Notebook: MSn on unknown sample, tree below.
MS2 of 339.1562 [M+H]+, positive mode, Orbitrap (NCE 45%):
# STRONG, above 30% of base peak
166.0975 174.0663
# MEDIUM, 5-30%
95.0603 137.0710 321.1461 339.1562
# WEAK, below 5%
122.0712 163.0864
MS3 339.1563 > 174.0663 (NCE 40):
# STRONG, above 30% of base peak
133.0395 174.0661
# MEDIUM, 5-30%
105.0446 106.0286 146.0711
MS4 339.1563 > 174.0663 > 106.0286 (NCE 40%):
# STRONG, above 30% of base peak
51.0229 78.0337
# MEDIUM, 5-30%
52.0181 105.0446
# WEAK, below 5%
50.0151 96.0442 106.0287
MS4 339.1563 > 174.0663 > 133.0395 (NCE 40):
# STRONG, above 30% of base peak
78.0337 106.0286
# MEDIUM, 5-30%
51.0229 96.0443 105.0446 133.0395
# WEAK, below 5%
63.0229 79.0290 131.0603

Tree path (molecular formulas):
C17H19N6O2+ -(C8H11N3O)-> C9H8N3O+ -(C2H3N)-> C7H5N2O+
Which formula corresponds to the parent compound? C17H18N6O2. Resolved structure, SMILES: Cc1nc2ccc(NC(=O)c3cc(N4CCOCC4)ncn3)cc2[nH]1. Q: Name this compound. N-(2-methyl-1H-1,3-benzodiazol-5-yl)-6-(morpholin-4-yl)pyrimidine-4-carboxamide.
